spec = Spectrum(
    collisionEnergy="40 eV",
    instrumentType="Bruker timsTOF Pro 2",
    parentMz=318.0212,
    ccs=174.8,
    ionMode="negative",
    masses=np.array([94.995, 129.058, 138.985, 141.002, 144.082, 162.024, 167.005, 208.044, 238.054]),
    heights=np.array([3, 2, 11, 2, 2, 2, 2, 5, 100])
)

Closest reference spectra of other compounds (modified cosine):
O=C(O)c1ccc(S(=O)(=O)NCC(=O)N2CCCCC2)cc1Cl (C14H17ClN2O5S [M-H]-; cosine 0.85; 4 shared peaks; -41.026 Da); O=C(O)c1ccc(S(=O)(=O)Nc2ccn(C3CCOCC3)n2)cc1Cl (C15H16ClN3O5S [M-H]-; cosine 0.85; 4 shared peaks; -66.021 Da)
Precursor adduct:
[M-H]-
Formula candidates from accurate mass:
C12H14ClNO5S (+1.1 ppm), C11H12ClFN3O3P (-1.3 ppm), C12H8F3NO6 (-5.9 ppm); 80 CHNOPSFCl formulas within 10 ppm
Determine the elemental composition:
C12H14ClNO5S
Peak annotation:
238.054 C11H12NO3S-, 208.044 C10H10NO2S-, 138.985 C6H3O2S-
Molecular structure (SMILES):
CC1(CNS(=O)(=O)c2ccc(C(=O)O)c(Cl)c2)COC1
Any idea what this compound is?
2-chloro-4-{[(3-methyloxetan-3-yl)methyl]sulfamoyl}benzoic acid
